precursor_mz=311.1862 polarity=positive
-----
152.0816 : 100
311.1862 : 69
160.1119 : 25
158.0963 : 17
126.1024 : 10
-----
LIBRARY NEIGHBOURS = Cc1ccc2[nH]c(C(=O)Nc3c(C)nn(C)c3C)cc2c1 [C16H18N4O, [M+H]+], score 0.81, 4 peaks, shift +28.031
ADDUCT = [M+H]+
FORMULA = C18H22N4O
FRAGMENTS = 160.1119 C11H14N+, 158.0963 C11H12N+, 152.0816 C7H10N3O+
SMILES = CCc1cc(NC(=O)C(C)c2cn(C)c3ccccc23)n(C)n1
INSTRUMENT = Orbitrap ID-X
COLLISION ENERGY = NCE 20%
